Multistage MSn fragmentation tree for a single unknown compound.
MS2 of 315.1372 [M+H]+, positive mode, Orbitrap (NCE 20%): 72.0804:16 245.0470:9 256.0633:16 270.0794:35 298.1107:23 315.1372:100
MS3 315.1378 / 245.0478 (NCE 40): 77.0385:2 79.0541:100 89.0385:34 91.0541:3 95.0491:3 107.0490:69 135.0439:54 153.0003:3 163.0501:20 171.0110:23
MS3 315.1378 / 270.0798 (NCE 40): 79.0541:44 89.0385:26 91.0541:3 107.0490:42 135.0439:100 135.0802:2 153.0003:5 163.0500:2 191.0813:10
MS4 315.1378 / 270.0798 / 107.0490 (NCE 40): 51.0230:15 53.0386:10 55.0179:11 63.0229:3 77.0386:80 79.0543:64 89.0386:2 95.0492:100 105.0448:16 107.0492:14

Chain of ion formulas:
C14H23N2O4S+, minus C2H7N gives C12H16NO4S+, minus C5H9NO3S gives C7H7O+
1. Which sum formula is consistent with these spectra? C14H22N2O4S
2. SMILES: CCOC(=O)Cc1cccc(S(=O)(=O)NC(C)CCN)c1
